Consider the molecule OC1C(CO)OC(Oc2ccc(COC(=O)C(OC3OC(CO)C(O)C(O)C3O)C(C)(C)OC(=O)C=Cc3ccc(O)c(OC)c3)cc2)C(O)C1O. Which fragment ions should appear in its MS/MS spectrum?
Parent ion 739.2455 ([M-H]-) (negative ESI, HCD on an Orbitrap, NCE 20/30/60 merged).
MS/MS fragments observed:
[59.0136,0.19] [C2H3O2-], [71.0136,0.10] [C3H3O2-], [89.0243,0.10] [C3H5O3-], [132.0214,0.23] [C8H4O2-], [134.0371,0.19] [C8H6O2-], [160.0163,1.00] [C9H4O3-], [175.0398,0.95] [C10H7O3-], [193.0501,0.12] [C10H9O4-], [219.1019,0.13] [C13H15O3-], [247.0964,0.41] [C14H15O4-],
[295.1018,0.24] [C11H19O9-], [471.1504,0.11] [C21H27O12-]
